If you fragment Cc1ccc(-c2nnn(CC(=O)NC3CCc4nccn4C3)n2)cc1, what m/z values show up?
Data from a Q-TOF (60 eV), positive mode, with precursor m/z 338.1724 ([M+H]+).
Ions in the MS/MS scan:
78.0340 = 0.04
81.0452 = 0.34
82.0528 = 0.54
91.0549 = 0.08
93.0458 = 0.03
94.0533 = 0.03
94.0653 = 0.03
95.0612 = 0.41
106.0532 = 0.23
107.0611 = 0.11
109.0769 = 0.08
118.0662 = 0.14
119.0613 = 0.28
121.0769 = 1.00
136.0880 = 0.06
164.0828 = 0.73
